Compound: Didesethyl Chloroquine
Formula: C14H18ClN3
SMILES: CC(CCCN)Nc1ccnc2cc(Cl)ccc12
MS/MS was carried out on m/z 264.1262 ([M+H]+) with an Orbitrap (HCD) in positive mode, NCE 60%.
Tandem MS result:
Large at m/z 179.0371 [C9H8ClN2+].
Medium at m/z 69.0696 [C5H9+]	86.0961 [C5H12N+].
Small at m/z 41.0384 [C3H5+]	144.0680 [C9H8N2+]	191.0372 [C10H8ClN2+].
